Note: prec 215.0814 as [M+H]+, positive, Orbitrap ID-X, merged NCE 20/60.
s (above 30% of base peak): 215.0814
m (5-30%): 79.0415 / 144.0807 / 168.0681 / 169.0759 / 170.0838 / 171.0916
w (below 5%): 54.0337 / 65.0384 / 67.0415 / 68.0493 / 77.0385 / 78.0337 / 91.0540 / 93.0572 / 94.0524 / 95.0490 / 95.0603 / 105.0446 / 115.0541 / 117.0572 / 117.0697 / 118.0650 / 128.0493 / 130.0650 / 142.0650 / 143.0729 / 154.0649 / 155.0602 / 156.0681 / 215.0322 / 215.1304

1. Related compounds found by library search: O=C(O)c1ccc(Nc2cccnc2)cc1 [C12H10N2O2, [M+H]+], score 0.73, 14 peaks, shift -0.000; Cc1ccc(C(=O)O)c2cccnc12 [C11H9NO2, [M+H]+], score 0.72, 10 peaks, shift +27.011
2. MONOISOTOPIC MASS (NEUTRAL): 214.0742
3. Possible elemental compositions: C12H10N2O2 (-0.5 ppm), C9H14ClF3 (+2.4 ppm), C7H11ClN6 (+3.5 ppm), C7H13F3N2S (-4.8 ppm)
4. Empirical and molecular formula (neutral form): C12H10N2O2
5. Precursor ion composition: C12H11N2O2+
6. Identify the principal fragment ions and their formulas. 171.0916 C11H11N2+; 170.0838 C11H10N2+; 169.0759 C11H9N2+; 168.0681 C11H8N2+; 79.0415 C5H5N+
7. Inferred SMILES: O=C(O)c1cccc(Nc2ccncc2)c1
